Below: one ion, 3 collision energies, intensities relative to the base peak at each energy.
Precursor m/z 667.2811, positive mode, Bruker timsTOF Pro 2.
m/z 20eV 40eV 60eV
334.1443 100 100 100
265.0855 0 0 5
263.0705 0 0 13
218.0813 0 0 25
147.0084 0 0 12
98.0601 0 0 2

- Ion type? [2M+H]+
- Which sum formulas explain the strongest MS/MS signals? 334.1443 C21H20NO3+, 263.0705 C17H11O3+
- Anyone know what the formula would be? C21H19NO3
- Tentative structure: Cc1c(-c2ccccc2)oc2c(C(=O)N3CCCC3)cccc2c1=O
